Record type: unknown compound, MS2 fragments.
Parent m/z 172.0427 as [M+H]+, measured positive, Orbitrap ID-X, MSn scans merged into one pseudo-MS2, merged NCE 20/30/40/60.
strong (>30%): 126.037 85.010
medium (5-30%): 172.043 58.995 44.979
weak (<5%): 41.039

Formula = C7H9NO2S
Smiles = Cc1nc(CC(=O)O)c(C)s1
